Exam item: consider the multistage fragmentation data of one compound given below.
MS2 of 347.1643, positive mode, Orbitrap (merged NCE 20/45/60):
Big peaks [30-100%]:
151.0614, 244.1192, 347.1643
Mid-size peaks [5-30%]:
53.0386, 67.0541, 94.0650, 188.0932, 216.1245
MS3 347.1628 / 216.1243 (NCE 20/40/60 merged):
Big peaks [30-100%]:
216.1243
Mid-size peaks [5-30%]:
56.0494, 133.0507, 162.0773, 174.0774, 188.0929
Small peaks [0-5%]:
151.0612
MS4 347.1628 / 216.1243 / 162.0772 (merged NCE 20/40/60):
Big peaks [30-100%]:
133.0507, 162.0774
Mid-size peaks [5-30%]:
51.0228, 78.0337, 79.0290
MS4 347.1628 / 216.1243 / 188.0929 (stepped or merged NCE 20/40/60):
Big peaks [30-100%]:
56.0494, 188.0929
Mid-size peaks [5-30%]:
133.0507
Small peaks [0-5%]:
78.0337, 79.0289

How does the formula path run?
C16H23N6OS+, minus C5H9NOS gives C11H14N5+, minus C4H6 gives C7H8N5+
C16H23N6OS+, minus C5H9NOS gives C11H14N5+, minus C2H4 gives C9H10N5+
Question: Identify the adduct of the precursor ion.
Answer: [M+H]+
Question: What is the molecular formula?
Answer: C16H22N6OS
Question: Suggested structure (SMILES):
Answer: Cn1ncc2c(N3CCCC(C(=O)N4CCSCC4)C3)ncnc21
